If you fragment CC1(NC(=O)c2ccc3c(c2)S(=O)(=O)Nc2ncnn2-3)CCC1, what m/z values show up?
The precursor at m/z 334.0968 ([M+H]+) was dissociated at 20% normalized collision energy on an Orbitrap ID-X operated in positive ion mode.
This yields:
69.070 (23), 249.008 (25), 266.034 (100), 334.097 (15)
